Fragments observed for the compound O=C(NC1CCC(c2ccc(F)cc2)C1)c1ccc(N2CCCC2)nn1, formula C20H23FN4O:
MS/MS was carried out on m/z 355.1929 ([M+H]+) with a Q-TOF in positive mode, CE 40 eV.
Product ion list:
355.1933	100
176.0823	57
193.1088	43
109.0452	40
150.1028	24
148.0770	24
120.0811	13
70.0652	7
81.0446	6
163.0923	5
151.0621	5
131.0604	5
122.0715	4
121.0789	4
95.0606	3
175.0979	3
108.0559	3
353.1773	2
178.0960	2
